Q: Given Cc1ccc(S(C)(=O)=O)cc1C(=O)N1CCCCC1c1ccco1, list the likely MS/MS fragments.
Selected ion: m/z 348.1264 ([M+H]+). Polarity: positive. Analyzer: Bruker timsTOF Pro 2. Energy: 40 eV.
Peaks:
Major at m/z 197.027 [C9H9O3S+].
Moderate at m/z 107.050 [C7H7O+] / 135.081 [C9H11O+] / 169.032 [C8H9O2S+] / 199.025.
Minor at m/z 79.055 [C6H7+] / 117.070 [C9H9+].
